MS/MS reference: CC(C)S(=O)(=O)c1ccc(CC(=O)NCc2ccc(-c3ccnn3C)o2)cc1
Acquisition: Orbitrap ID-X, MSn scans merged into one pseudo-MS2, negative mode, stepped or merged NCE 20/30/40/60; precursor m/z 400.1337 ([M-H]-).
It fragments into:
M/Z = 47.967 54.035 61.988 63.962 81.046 94.030 106.042 154.009 176.082 197.064 400.133
Rel. Int. = 0.03 0.02 0.04 0.09 0.03 0.02 0.08 1.00 0.03 0.28 0.03
